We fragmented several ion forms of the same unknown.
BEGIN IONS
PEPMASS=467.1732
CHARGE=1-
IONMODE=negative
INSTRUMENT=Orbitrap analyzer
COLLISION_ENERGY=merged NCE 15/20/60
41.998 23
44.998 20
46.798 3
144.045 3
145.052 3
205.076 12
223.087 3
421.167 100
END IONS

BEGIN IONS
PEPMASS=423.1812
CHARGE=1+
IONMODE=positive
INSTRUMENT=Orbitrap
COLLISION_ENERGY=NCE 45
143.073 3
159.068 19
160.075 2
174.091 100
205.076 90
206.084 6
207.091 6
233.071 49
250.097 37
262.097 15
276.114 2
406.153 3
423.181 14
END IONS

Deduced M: 422.1750 from 467.1732 as [M+HCOO]-; 422.1739 from 423.1812 as [M+H]+.
FORMULA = C26H22N4O2
FRAGMENTS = from the [M+H]+ precursor, 250.097 C15H12N3O+; 233.071 C15H9N2O+; 205.076 C14H9N2+; 174.091 C11H12NO+; 159.068 C10H9NO+
CLASS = Organoheterocyclic compounds > Quinolines and derivatives
NAME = N-[2-(5-METHOXY-1H-INDOL-3-YL)ETHYL]-2-(PYRIDIN-2-YL)QUINOLINE-4-CARBOXAMIDE
SMILES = c1ccnc(-c2cc(C(=O)NCCc3c[nH]c4ccc(OC)cc34)c3ccccc3n2)c1
